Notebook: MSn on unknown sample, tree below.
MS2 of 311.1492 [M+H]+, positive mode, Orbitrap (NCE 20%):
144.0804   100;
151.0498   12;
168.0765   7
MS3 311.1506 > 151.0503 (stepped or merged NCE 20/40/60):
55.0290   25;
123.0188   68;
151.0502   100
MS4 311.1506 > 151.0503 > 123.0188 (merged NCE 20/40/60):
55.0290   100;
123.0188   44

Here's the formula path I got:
C17H19N4O2+ -(C10H12N2)-> C7H7N2O2+ -(C2H4)-> C5H3N2O2+
Neutral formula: C17H18N4O2. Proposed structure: Cc1cc2cc(CNC(=O)c3cnn4c3OCCC4)ccc2[nH]1.
